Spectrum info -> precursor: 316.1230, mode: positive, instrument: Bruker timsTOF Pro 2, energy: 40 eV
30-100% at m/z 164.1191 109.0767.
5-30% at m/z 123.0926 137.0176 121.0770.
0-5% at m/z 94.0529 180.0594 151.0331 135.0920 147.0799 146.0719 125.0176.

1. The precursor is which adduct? [M+H]+
2. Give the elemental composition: C15H17N5OS
3. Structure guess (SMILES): CC(c1nc(-c2cccs2)no1)N1CCc2c(ncn2C)C1
